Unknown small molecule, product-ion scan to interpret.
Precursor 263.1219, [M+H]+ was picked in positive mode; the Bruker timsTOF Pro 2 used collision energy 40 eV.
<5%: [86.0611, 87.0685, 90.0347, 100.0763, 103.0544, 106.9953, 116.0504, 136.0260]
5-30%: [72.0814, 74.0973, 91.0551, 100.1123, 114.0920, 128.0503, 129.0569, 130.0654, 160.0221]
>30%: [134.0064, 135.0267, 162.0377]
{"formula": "C14H18N2OS", "smiles": "CC(Sc1cccc(C#N)c1)C(=O)N(C)C(C)C", "name": "2-[(3-cyanophenyl)sulfanyl]-N-methyl-N-(propan-2-yl)propanamide"}
